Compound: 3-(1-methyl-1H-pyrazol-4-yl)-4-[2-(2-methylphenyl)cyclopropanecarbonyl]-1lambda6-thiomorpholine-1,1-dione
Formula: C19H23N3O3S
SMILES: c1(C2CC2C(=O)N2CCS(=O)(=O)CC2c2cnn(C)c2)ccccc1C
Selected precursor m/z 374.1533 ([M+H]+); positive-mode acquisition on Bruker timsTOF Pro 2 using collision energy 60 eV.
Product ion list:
(91.0548,56.1); (109.0765,17.9); (115.0550,66.1); (116.0625,44.3); (129.0706,15.9); (131.0865,44.4); (141.0706,74.6); (144.0578,100.0)
CCS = 197.9
